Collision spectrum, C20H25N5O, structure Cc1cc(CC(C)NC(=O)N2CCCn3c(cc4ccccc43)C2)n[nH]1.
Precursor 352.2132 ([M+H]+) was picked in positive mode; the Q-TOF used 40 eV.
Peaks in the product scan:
strong (>30%): 123.092 [C7H11N2+] 144.082 [C10H10N+]
medium (5-30%): 95.061 [C5H7N2+] 166.099 [C8H12N3O+]
weak (<5%): 170.097 [C12H12N+] 187.124 [C12H15N2+] 213.103 [C13H13N2O+]
